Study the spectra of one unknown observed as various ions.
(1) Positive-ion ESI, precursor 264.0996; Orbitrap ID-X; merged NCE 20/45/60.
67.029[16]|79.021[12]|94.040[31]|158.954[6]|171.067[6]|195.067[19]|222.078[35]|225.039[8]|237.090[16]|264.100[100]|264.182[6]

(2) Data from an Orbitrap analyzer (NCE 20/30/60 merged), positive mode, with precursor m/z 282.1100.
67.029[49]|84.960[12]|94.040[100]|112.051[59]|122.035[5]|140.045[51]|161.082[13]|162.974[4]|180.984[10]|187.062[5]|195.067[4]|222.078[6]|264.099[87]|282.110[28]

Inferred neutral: 281.1029 from 264.0996 as [M+H-H2O]+; 281.1027 from 282.1100 as [M+H]+
{"formula": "C13H11N7O", "fragments": "from the [M+H-H2O]+ precursor, 195.067 C11H7N4+, 171.067 C9H7N4+, 94.040 C4H4N3+", "smiles": "c1n[nH]c(-c2ccccc2NC(=O)c2nccnc2N)n1"}
